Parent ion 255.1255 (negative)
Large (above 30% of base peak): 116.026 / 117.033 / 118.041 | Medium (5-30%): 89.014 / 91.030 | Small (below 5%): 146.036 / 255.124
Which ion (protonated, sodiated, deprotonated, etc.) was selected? [M-H]-
Determine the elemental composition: C14H16N4O
Which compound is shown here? 2-{3H-imidazo[4,5-b]pyridine-5-carbonyl}-octahydrocyclopenta[c]pyrrole
Give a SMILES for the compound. O=C(c1ccc2nc[nH]c2n1)N1CC2CCCC2C1
Instrument: Bruker timsTOF Pro 2
CE: 60 eV
Collision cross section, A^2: 164.1
